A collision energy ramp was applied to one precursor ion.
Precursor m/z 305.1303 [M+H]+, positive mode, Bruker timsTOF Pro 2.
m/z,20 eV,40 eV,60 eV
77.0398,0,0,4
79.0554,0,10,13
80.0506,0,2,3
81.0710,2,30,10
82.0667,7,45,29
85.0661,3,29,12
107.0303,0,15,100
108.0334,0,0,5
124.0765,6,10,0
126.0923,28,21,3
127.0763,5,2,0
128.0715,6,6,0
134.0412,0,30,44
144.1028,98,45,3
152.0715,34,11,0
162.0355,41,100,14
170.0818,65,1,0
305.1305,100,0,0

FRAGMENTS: 170.0818 C8H12NO3+, 162.0355 C9H5FNO+, 144.1028 C7H14NO2+, 134.0412 C8H5FN+, 126.0923 C7H12NO+, 85.0661 C5H9O+, 82.0667 C5H8N+, 81.0710 C6H9+
FORMULA: C16H17FN2O3
SMILES: O=C(O)CC1CCN(C(=O)c2cc3c(F)cccc3[nH]2)CC1
